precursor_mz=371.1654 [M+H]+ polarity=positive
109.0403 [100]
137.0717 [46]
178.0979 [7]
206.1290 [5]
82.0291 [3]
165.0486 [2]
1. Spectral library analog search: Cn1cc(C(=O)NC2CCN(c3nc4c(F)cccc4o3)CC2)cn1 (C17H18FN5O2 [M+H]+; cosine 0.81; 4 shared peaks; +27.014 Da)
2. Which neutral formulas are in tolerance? C18H22N6OS (+1.5 ppm), C19H24F2O5 (-2.9 ppm), C17H26N2O5S (+5.1 ppm), C20H22F4O2 (+6.8 ppm), C22H24ClFN2 (-8.3 ppm); 85 CHNOPSFCl formulas within 10 ppm
3. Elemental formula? C18H22N6OS
4. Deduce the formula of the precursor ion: C18H23N6OS+
5. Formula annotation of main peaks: 206.1290 C11H16N3O+; 178.0979 C9H12N3O+; 137.0717 C7H9N2O+; 109.0403 C5H5N2O+
6. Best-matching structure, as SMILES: CCn1cc(C(=O)N2CCN(c3ncnc4sc(C)cc34)CC2)c(C)n1
7. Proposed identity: 1-(1-ethyl-3-methyl-1H-pyrazole-4-carbonyl)-4-{6-methylthieno[2,3-d]pyrimidin-4-yl}piperazine
8. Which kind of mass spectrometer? Bruker timsTOF Pro 2
9. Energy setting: 60 eV
10. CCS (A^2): 191.6
